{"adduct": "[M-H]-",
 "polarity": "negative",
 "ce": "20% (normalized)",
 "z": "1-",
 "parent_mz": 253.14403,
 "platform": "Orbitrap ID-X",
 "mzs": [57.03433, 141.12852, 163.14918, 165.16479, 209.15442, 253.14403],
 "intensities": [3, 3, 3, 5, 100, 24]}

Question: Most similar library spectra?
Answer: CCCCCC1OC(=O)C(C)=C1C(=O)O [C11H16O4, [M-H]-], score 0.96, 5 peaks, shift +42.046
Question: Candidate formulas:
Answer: C14H22O4 (-2.0 ppm), C8H23N4O3P (+2.1 ppm), C7H19FN6O3 (+4.1 ppm); 7 CHNOPSFCl formulas within 5 ppm
Question: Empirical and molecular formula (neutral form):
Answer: C14H22O4
Question: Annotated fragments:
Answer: 209.15442 C13H21O2-, 165.16479 C12H21-, 141.12852 C9H17O-, 57.03433 C3H5O-
Question: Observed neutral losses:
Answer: CO2 (carbon dioxide) to 209.15442
Question: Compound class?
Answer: Organoheterocyclic compounds > Lactones > Gamma butyrolactones
Question: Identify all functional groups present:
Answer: carboxylic acid; lactone; long alkyl chain
Question: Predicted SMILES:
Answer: C=C1C(=O)OC(CCCCCCCC)C1C(=O)O
Question: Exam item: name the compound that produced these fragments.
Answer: 3-Furancarboxylic acid, tetrahydro-4-methylene-2-octyl-5-oxo-, (2R,3S)-rel-
